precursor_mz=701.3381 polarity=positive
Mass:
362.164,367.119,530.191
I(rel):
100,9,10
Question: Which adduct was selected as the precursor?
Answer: [2M+Na]+
Question: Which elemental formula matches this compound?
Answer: C15H25N5O2S
Question: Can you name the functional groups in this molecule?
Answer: sulfonamide; pyrazole
Question: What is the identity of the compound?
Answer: N-(1,3-di-tert-butyl-1H-pyrazol-5-yl)-1-methyl-1H-pyrazole-4-sulfonamide
Question: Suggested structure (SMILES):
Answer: Cn1cc(S(=O)(=O)Nc2cc(C(C)(C)C)nn2C(C)(C)C)cn1
Question: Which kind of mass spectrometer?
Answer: Bruker timsTOF Pro 2
Question: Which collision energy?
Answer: 20/40/60 eV combined
Question: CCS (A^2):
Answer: 259.8
